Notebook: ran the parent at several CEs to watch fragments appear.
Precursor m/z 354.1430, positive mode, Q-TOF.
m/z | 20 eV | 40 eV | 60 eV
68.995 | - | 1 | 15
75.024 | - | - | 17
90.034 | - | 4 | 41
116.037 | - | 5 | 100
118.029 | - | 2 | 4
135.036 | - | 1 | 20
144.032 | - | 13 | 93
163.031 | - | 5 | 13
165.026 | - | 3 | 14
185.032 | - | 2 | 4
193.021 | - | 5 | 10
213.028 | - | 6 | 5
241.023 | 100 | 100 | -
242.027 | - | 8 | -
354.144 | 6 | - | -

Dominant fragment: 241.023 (C10H4F3N2O2+) at low energy, 116.037 (C7H4N2+) at high energy.
Adduct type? [M+H]+
Deduce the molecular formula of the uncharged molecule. C17H18F3N3O2
What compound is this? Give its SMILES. CC(C)CN(C(=O)c1ccc(-c2noc(C(F)(F)F)n2)cc1)C1CC1
